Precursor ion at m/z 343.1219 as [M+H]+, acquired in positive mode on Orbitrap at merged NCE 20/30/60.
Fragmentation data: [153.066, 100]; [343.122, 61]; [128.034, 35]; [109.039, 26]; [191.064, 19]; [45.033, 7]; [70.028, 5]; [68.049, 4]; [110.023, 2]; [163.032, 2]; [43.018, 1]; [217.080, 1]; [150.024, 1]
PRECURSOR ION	C17H19N4O2S+
FORMULA	C17H18N4O2S
RDBE	11
GROUPS	amide; thiophene; pyrazole
SMILES	Cc1cc(C(=O)NCCn2nc(-c3cccs3)cc2C2CC2)no1
